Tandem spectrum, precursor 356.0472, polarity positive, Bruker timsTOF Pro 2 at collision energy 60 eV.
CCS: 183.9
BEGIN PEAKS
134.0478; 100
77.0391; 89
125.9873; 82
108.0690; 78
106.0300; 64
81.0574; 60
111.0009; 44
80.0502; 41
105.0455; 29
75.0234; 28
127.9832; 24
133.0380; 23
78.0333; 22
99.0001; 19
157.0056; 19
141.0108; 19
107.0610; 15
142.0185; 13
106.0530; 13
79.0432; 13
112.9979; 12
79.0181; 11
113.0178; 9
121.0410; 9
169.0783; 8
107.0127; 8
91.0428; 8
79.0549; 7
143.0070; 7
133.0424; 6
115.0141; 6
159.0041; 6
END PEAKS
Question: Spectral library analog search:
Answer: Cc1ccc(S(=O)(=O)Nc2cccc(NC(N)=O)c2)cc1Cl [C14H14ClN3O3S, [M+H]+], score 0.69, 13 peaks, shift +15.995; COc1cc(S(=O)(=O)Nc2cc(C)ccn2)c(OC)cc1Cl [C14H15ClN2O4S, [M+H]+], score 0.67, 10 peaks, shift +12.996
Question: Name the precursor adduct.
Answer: [M+H]+
Question: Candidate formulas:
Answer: C9H17ClF3N3O2S2 (-1.0 ppm), C14H14ClN3O4S (+1.6 ppm), C16H12ClF2NO4 (-6.7 ppm), C13H17ClF2NO2PS (+7.0 ppm), C11H9F4N3O6 (-8.0 ppm); 134 CHNOPSFCl formulas within 10 ppm
Question: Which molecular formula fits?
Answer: C14H14ClN3O4S
Question: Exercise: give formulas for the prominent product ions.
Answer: 141.0108 C7H6ClO+; 133.0380 C7H5N2O+; 108.0690 C6H8N2+; 107.0610 C6H7N2+; 105.0455 C6H5N2+; 99.0001 C5H4Cl+; 77.0391 C6H5+; 75.0234 C6H3+
Question: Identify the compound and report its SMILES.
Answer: c1(NS(=O)(=O)c2ccc(OC)c(Cl)c2)cccc(NC(N)=O)c1
